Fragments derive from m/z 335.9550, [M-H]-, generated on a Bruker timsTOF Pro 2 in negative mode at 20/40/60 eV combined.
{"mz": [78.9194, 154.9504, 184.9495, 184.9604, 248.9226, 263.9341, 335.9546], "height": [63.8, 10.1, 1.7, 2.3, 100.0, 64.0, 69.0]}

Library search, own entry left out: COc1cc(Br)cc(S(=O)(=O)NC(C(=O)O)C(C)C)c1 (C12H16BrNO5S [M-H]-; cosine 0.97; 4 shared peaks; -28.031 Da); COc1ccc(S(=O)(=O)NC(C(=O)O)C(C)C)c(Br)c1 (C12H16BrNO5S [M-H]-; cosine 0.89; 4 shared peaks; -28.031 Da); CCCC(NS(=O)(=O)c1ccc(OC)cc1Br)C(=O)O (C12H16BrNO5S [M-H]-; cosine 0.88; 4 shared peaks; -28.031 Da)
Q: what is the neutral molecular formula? C10H12BrNO5S
Q: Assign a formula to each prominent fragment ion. 263.9341 C7H7BrNO3S-; 248.9226 C7H6BrO3S-; 154.9504 C6H4Br-; 78.9194 Br-
Compound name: (2R)-2-(3-bromo-4-methoxybenzenesulfonamido)propanoic acid
Compound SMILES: COc1ccc(S(=O)(=O)NC(C)C(=O)O)cc1Br
